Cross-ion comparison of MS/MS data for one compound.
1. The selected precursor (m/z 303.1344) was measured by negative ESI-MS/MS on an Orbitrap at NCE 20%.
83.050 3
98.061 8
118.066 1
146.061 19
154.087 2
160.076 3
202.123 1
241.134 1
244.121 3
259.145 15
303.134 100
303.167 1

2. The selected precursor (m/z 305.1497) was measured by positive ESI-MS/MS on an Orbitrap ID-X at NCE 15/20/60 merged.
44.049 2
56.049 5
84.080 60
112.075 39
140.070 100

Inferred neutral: 304.1417 from 303.1344 as [M-H]-; 304.1424 from 305.1497 as [M+H]+
{"formula": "C16H20N2O4", "fragments": "from the [M+H]+ precursor, 140.070 C7H10NO2+, 112.075 C6H10NO+, 84.080 C5H10N+, 56.049 C3H6N+", "smiles": "CN(Cc1ccc(C(=O)O)cc1)C(=O)CN1CCCCC1=O"}
